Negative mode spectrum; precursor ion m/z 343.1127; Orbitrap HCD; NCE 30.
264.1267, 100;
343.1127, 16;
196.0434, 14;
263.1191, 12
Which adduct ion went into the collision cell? [M-H]-. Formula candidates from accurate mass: C13H23F3N2OS2 (-1.2 ppm), C18H18ClFN4 (-1.2 ppm), C18H20N2O3S (+1.5 ppm), C10H16N8O6 (+2.0 ppm); 40 CHNOPSFCl formulas within 5 ppm. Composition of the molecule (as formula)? C18H20N2O3S. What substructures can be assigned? amide; aniline nitrogen; sulfonamide; benzene ring. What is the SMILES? CCc1ccc(NC(=O)c2ccc3c(c2)CCN3S(C)(=O)=O)cc1.
